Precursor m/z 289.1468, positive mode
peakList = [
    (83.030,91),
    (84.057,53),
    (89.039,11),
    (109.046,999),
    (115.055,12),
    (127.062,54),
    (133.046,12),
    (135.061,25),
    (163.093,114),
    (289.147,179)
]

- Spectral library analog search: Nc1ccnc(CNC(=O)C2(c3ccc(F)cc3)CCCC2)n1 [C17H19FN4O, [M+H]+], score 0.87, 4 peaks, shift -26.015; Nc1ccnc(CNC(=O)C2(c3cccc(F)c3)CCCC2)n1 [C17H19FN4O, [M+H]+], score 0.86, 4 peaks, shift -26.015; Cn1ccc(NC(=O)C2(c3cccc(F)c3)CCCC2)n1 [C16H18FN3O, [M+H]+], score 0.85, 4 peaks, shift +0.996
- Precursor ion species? [M+H]+
- Mass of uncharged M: 288.1386
- Formula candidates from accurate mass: C15H17FN4O (+3.1 ppm), C7H21FN6O3S (+5.3 ppm), C10H23F2N2O3P (-6.6 ppm), C18H16N4 (+7.0 ppm), C8H14F2N10 (+8.4 ppm); 22 CHNOPSFCl formulas within 10 ppm
- What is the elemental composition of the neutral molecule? C15H17FN4O
- Structurally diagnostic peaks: 109.046 = fluorobenzyl
- What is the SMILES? Cn1ncnc1C(=O)NCC1(c2cccc(F)c2)CCC1
- Instrument: Bruker timsTOF Pro 2
- Which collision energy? 20/40/60 eV combined
- CCS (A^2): 164.2
